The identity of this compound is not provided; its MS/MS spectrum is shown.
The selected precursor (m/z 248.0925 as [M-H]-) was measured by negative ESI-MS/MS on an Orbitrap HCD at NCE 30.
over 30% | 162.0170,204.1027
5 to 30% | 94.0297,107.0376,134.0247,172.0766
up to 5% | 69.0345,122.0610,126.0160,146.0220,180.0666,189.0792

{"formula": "C13H15NO4", "smiles": "c1(OC)ccccc1N1CC(C(=O)O)CCC1=O", "name": "1-(2-methoxyphenyl)-6-oxopiperidine-3-carboxylic acid"}
